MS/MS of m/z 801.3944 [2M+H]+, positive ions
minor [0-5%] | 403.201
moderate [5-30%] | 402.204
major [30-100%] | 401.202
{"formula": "C21H28N4O2S", "instrument": "Bruker timsTOF Pro 2", "collision_energy": "20/40/60 eV combined", "ccs": "280.3"}
